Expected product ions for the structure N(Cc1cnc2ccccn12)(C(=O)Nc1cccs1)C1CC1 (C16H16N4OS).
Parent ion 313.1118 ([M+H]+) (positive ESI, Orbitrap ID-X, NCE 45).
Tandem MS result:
strong (>30%): 119.060 [C7H7N2+] 188.118 [C11H14N3+] 132.068 [C8H8N2+] 131.060 [C8H7N2+]
medium (5-30%): 70.065 [C4H8N+]
weak (<5%): 313.113 160.087 [C9H10N3+] 126.001 [C5H4NOS+]
